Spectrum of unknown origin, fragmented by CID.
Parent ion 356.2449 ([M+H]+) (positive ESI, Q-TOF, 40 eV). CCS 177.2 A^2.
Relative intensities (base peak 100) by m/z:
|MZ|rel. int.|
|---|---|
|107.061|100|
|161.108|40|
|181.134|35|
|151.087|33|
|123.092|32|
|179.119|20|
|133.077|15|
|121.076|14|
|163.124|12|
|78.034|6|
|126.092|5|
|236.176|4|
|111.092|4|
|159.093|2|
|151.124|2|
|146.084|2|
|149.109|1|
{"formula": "C20H29N5O", "rdbe": "9", "smiles": "Cc1nn(C)c(C)c1C1OCCC1NC1CCN(c2ccccn2)CC1"}
